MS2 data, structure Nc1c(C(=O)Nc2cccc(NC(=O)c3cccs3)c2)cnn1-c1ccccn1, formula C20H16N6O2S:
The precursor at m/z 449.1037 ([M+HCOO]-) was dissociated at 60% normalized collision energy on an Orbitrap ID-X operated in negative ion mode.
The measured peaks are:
| m/z | rel. int. |
|---|---|
| 65.0140 | 100 |
| 118.0406 | 89 |
| 82.9956 | 69 |
| 133.0402 | 34 |
| 159.0670 | 19 |
| 65.9980 | 14 |
| 142.0405 | 9 |
| 185.0460 | 5 |
| 217.0434 | 4 |
| 44.9977 | 4 |
| 93.0453 | 3 |
| 276.0882 | 2 |
